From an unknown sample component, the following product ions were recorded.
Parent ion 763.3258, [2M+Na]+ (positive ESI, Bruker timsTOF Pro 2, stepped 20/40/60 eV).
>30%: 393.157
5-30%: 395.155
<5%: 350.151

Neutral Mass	370.1675
Precursor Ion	C32H52N8NaO8S2+
Fragments	393.157 C16H26N4NaO4S+
Formula	C16H26N4O4S
Rdbe	6
Groups	amide; sulfonamide; urea; benzene ring
Smiles	CCCC(NC(N)=O)C(=O)NCc1cccc(S(=O)(=O)NC(C)C)c1
Name	2-(carbamoylamino)-N-({3-[(propan-2-yl)sulfamoyl]phenyl}methyl)pentanamide
